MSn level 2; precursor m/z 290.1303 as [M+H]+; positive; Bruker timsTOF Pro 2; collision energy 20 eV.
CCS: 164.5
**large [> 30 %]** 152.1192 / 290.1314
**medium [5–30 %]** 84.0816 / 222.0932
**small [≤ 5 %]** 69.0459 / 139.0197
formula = C15H16FN3O2
smiles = O=C(c1ccc(F)cc1O)N1CCC(n2ccnc2)CC1
